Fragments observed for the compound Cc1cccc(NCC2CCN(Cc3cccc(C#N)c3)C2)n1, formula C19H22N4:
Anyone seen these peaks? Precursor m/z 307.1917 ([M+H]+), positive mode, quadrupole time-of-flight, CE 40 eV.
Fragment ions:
strong (>30%): 121.0767 116.0501
medium (5-30%): 307.1929 199.1241 197.1082 175.1237 145.0766 109.0765 94.0650 92.0498
weak (<5%): 163.1238 147.0926 133.0767 132.0807 89.0387 82.0652
Collision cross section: 170.8
